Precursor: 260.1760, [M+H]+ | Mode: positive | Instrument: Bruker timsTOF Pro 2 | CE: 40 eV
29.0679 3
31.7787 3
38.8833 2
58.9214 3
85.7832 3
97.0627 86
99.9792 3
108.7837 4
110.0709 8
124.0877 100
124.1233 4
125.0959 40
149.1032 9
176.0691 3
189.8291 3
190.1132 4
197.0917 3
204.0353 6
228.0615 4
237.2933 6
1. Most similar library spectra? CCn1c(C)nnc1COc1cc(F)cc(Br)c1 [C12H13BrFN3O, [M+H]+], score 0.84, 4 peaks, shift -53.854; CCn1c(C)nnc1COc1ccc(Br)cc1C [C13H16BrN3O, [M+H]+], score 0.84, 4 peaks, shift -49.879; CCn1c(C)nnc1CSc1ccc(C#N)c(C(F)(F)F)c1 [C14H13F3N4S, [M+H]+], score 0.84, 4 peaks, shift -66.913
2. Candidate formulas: C15H21N3O (+1.0 ppm), C13H26NO2P (-5.4 ppm), C8H18FN9 (+7.0 ppm); 6 CHNOPSFCl formulas within 10 ppm
3. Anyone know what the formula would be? C15H21N3O
4. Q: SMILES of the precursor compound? CCc1ccc(C)cc1OCc1nnc(C)n1CC
